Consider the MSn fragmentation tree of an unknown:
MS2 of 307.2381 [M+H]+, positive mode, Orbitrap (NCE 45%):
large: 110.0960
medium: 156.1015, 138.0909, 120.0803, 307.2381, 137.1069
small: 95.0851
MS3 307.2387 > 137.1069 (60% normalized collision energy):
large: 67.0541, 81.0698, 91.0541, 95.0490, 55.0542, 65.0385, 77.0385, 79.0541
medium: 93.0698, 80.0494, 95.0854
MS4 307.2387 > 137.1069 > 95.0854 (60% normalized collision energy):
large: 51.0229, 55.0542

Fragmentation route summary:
C18H31N2O2+ -(C10H18O2)-> C8H13N2+ -(CH2N2)-> C7H11+
Question: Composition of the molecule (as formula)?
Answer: C18H30N2O2
Question: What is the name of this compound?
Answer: rac-(3aR,6aS)-N-{3-oxaspiro[5.5]undecan-9-yl}-octahydrocyclopenta[b]pyrrole-3a-carboxamide
Question: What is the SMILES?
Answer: O=C(NC1CCC2(CCOCC2)CC1)C12CCCC1NCC2
